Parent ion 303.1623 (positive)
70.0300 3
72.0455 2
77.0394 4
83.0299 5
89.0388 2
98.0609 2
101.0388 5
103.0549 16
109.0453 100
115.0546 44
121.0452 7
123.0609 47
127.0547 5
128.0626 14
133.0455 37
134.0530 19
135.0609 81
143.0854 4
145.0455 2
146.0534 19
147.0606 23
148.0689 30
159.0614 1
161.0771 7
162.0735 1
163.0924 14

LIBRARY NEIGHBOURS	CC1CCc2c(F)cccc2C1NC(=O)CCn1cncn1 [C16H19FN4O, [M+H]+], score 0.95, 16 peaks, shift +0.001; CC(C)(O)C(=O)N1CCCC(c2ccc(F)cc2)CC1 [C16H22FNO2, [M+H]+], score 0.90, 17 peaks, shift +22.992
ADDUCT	[M+H]+
CANDIDATE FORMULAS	C16H19FN4O (+2.4 ppm), C14H24FN2O2P (-3.0 ppm), C12H25ClF2N2O2 (-7.4 ppm), C13H25F3O2S (+7.6 ppm); 23 CHNOPSFCl formulas within 10 ppm
FORMULA	C16H19FN4O
FRAGMENTS	135.0609 C9H8F+, 133.0455 C9H6F+, 123.0609 C8H8F+, 115.0546 C9H7+, 109.0453 C7H6F+
DIAGNOSTIC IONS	109.0453 = fluorobenzyl
RDBE	9
SMILES	CC1Cc2cc(F)ccc2C(C)N1C(=O)CCn1ccnn1
INSTRUMENT	Bruker timsTOF Pro 2
COLLISION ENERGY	60 eV
CCS	176.2
